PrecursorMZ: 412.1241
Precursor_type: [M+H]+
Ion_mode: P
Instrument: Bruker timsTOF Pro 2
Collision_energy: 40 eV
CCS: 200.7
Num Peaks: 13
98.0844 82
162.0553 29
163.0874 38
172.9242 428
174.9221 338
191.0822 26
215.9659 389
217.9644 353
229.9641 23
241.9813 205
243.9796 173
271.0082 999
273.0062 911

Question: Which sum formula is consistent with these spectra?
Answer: C18H26BrN3O3
Question: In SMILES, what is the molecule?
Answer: CC1CC(C)CN(C(=O)CN2CCN(C(=O)c3coc(Br)c3)CC2)C1
Question: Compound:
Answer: 2-[4-(5-bromofuran-3-carbonyl)piperazin-1-yl]-1-(3,5-dimethylpiperidin-1-yl)ethan-1-one
